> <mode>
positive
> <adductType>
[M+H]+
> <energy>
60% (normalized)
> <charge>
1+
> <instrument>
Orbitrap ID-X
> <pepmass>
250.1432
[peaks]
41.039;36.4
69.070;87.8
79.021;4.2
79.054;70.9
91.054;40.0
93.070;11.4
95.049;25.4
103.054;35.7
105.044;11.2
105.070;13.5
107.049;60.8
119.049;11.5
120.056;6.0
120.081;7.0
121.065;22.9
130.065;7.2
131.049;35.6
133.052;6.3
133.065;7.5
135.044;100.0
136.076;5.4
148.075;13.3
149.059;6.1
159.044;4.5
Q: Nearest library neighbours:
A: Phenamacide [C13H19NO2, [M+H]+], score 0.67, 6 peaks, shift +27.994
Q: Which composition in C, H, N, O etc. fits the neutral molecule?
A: C14H19NO3
Q: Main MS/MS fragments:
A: 135.044 C8H7O2+; 131.049 C9H7O+; 107.049 C7H7O+; 103.054 C8H7+; 91.054 C7H7+; 79.054 C6H7+; 69.070 C5H9+; 41.039 C3H5+
Q: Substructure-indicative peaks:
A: 107.049 = hydroxybenzyl; 91.054 = benzyl/tropylium; 69.070 = prenyl cation
Q: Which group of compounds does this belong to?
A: Amino acids, peptides, and analogues
Q: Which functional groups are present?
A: carboxylic acid, phenol, primary amine, benzene ring, prenyl
Q: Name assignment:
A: 3-dimethylallyl-l-tyrosine
Q: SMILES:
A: CC(C)=CCc1cc(CC(N)C(=O)O)ccc1O
